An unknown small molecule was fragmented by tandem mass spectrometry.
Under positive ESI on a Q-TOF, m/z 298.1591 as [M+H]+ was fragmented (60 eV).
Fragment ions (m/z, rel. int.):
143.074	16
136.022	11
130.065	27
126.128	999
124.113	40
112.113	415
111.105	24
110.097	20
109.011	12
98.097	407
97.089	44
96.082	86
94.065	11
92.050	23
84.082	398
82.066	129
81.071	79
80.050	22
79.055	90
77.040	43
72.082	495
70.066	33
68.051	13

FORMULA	C14H23N3O2S
SMILES	CCN1CCCCC1CNc1ccccc1S(N)(=O)=O
